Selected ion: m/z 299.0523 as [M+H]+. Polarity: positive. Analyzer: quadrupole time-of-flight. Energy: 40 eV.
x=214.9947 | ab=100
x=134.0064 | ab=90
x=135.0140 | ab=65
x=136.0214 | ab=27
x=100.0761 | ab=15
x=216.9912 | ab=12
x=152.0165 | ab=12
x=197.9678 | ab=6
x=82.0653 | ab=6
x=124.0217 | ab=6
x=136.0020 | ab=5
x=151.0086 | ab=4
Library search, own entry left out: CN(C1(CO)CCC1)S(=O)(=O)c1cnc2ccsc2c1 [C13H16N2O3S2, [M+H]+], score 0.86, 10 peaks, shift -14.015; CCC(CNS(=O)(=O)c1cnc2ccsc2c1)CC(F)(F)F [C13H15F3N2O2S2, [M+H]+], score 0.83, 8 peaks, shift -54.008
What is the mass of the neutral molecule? 298.0446
Suggest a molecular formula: C12H14N2O3S2
Which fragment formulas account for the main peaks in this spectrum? 214.9947 C7H7N2O2S2+; 135.0140 C7H5NS+; 134.0064 C7H4NS+
Groups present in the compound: alcohol, sulfonamide, pyridine, thiophene
What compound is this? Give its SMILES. O=S(=O)(NC1CCCC1O)c1cnc2ccsc2c1
